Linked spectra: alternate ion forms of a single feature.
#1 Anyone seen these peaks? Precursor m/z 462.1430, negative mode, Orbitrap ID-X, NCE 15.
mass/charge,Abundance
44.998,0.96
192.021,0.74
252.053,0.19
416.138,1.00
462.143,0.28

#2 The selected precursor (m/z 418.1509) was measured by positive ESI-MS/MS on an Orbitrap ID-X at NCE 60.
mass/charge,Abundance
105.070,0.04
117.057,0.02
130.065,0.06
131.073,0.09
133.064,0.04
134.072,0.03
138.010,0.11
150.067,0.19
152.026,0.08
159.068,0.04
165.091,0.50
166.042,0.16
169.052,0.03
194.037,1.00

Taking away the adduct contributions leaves 417.1448 from 462.1430 as [M+HCOO]-; 417.1436 from 418.1509 as [M+H]+.
Formula	C21H24ClN3O4
Fragments	from the [M+HCOO]- precursor, 416.138 C21H23ClN3O4-
Smiles	N1(c2ccc(Cl)cc2)CC(NC(=O)NCCc2ccc(OC)c(OC)c2)CC1=O
